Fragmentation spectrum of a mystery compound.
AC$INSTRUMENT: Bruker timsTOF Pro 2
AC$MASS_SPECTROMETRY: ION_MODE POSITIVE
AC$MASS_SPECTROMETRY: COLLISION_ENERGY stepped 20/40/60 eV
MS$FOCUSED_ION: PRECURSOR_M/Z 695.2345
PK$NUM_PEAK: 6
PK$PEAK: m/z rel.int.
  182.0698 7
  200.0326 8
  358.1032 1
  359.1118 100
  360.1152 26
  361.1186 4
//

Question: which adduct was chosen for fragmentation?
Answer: [2M+Na]+
Question: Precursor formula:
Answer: C36H32N8NaO6+
Question: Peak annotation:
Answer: 359.1118 C18H16N4NaO3+; 200.0326 C9H7NNaO3+; 182.0698 C9H9N3Na+
Question: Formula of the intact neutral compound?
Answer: C18H16N4O3
Question: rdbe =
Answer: 13
Question: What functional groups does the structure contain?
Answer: amide, phenol, benzene ring, pyrazole
Question: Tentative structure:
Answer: CC(=O)Nc1ccc(O)c(C(=O)Nc2ccn(-c3ccccc3)n2)c1
